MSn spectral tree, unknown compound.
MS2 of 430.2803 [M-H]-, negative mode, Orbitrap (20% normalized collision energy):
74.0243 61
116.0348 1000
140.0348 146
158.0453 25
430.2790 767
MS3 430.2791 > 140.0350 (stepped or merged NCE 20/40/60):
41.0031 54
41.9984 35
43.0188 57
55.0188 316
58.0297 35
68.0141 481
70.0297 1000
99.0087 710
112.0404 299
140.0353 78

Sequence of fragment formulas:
C22H40NO7- -(C16H34O4)-> C6H6NO3-
Q: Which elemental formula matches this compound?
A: C22H41NO7
Q: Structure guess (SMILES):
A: CCCCCCC(O)CCCCCCC=CC(O)C(OC(C)=O)C(O)C(N)C(=O)O
Q: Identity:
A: Fumifungin
Q: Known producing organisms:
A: Aspergillus fumigatus
